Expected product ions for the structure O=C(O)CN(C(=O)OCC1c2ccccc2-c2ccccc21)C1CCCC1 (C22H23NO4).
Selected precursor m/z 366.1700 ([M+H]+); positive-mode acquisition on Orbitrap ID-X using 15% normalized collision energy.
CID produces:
FAINT (0-5%): m/z 142.086 170.081
MODERATE (5-30%): m/z 76.039
INTENSE (30-100%): m/z 179.085 144.102
